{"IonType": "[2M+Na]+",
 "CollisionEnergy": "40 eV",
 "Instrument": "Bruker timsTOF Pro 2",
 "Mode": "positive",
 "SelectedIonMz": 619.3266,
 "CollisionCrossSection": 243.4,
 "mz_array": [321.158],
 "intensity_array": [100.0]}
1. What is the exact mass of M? 298.1681
2. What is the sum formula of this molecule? C18H22N2O2
